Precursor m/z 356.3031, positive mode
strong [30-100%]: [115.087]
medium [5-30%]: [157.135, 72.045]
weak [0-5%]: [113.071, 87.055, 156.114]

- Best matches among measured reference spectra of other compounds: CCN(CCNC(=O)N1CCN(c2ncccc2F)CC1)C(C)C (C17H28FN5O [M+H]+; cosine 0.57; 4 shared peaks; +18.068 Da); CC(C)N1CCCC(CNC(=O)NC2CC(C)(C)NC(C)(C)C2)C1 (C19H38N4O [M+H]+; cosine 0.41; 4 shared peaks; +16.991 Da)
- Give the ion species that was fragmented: [M+H]+
- Formula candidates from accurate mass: C18H37N5O2 (+3.1 ppm), C13H35F2N9 (-7.1 ppm), C16H36F3N5 (+10.0 ppm); 4 CHNOPSFCl formulas within 10 ppm
- Which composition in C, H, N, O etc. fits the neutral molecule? C18H37N5O2
- Calc. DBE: 3
- Which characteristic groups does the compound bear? tertiary amine, urea, piperazine
- Any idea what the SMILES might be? C(CN1CCN(C(=O)N(CC)C(C)C)CC1)NC(=O)N(CC)C(C)C
- Which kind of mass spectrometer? Bruker timsTOF Pro 2
- Energy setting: 60 eV
- Collision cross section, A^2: 196.9
